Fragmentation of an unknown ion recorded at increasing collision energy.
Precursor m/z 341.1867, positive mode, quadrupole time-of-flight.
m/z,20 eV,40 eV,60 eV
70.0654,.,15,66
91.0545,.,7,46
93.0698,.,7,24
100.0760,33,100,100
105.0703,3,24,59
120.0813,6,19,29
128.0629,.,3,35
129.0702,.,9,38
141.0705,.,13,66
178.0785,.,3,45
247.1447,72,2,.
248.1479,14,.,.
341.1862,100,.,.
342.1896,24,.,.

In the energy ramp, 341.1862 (C20H25N2O3+) starts as the base peak and 100.0760 (C5H10NO+) ends as it.
Q: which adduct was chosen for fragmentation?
[M+H]+
Note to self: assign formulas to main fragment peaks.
247.1447 C14H19N2O2+; 178.0785 C14H10+; 120.0813 C8H10N+; 105.0703 C8H9+; 100.0760 C5H10NO+; 93.0698 C7H9+; 91.0545 C7H7+; 70.0654 C4H8N+
Assigned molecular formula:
C20H24N2O3
Give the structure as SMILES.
CN1CCOC(C(=O)NCc2ccccc2COc2ccccc2)C1
